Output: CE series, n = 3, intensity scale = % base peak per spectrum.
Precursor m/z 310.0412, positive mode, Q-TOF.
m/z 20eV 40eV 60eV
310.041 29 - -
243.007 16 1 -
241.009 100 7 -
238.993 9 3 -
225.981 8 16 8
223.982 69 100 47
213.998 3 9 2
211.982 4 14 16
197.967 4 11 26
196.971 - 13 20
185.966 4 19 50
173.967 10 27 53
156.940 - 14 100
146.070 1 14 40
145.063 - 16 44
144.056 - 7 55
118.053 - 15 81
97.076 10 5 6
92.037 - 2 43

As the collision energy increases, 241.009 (C8H10BrN4+) gives way to 156.940 (C4H2BrN2+) as the dominant ion.
1. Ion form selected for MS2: [M+H]+
2. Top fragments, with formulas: 241.009 C8H10BrN4+; 223.982 C8H7BrN3+; 211.982 C7H7BrN3+; 197.967 C6H5BrN3+; 196.971 C7H6BrN2+; 185.966 C5H5BrN3+; 173.967 C4H5BrN3+; 156.940 C4H2BrN2+
3. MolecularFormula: C10H12BrN7
4. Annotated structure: NC1CN(c2ncc(Br)cn2)CC1n1ccnn1
5. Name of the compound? (3R,4S)-1-(5-bromopyrimidin-2-yl)-4-(1H-1,2,3-triazol-1-yl)pyrrolidin-3-amine
